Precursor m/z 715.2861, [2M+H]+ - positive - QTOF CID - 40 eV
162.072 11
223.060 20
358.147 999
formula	C17H21F2NO5
precursor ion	C34H43F4N2O10+
name	2-[4-(4,4-difluoroazepane-1-carbonyl)-2-ethoxyphenoxy]acetic acid
smiles	CCOc1cc(C(=O)N2CCCC(F)(F)CC2)ccc1OCC(=O)O
